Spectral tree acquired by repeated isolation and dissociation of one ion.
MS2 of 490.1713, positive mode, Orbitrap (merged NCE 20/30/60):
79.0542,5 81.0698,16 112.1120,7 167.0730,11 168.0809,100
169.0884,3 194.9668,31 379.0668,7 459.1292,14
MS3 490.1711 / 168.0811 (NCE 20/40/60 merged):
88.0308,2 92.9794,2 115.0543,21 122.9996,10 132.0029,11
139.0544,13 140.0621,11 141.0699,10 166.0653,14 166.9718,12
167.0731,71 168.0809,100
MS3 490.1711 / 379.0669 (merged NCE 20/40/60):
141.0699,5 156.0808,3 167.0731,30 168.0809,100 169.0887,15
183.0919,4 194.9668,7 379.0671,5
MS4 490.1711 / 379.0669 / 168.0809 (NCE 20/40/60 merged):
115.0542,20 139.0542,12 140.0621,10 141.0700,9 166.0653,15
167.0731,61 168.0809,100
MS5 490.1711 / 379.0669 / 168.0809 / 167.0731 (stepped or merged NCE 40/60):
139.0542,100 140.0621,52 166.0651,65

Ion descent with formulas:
C28H29ClN3OS+, minus C16H19ClN2OS gives C12H10N+
C28H29ClN3OS+, minus C7H13N gives C21H16ClN2OS+, minus C9H6ClNOS gives C12H10N+, minus H gives C12H9N+
Adduct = [M+H]+
Formula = C28H28ClN3OS
Smiles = CNC1CCC(N(Cc2cccc(-c3ccncc3)c2)C(=O)c2sc3ccccc3c2Cl)CC1
